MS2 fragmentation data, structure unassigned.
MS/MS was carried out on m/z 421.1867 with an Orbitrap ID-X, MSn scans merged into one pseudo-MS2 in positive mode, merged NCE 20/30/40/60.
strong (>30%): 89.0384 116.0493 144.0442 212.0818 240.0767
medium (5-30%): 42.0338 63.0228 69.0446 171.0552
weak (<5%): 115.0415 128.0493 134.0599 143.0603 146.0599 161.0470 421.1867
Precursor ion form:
[M+H]+
What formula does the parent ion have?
C23H25N4O4+
From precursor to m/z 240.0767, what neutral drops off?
C10H15NO2
So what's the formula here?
C23H24N4O4
Ring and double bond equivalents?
14
Contained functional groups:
amide; methoxy; benzene ring; indole
Predicted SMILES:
COc1ccc(CCNC(=O)Cn2c(-c3nnc(C)o3)cc3ccccc32)cc1OC
